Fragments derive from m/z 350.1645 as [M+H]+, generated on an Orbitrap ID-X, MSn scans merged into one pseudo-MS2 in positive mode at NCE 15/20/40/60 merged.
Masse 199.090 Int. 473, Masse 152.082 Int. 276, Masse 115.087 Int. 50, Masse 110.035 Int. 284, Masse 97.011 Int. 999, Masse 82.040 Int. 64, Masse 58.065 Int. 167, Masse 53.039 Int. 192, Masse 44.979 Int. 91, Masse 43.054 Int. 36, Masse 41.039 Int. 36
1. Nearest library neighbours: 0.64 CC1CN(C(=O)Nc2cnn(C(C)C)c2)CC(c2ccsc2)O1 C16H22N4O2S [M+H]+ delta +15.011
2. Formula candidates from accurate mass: C16H23N5O2S (-0.1 ppm), C17H29Cl2NO2 (-0.9 ppm), C13H21F2N5O4 (+3.0 ppm), C13H24FN5O3S (-3.3 ppm); 26 CHNOPSFCl formulas within 5 ppm
3. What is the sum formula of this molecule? C16H23N5O2S
4. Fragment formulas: 199.090 C9H15N2OS+, 152.082 C7H10N3O+, 115.087 C5H11N2O+, 110.035 C4H4N3O+, 97.011 C5H5S+, 82.040 C3H4N3+, 58.065 C3H8N+, 53.039 C4H5+
5. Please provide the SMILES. CCCn1nccc1NC(=O)NC(CC)C(=O)NCc1cccs1
